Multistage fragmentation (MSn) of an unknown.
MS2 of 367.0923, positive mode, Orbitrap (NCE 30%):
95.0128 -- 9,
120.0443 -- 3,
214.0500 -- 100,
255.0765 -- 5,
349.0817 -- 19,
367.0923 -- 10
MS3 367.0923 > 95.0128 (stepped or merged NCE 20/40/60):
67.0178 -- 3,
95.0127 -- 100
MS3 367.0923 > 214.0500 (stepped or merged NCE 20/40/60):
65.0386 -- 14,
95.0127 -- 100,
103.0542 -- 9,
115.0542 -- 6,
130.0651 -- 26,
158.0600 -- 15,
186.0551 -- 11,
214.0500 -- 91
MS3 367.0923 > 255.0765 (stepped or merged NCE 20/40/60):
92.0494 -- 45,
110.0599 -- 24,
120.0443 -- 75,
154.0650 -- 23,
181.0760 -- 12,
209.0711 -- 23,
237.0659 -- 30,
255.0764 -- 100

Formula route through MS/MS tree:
C19H15N2O6+ -(C14H12N2O4)-> C5H3O2+
C19H15N2O6+ -(C7H7NO3)-> C12H8NO3+
C19H15N2O6+ -(C5H4O3)-> C14H11N2O3+
Which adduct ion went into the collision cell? [M+H]+
Formula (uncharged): C19H14N2O6
Elucidated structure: O=C(Nc1ccc(O)c(C(=O)O)c1)c1cccc(NC(=O)c2ccco2)c1
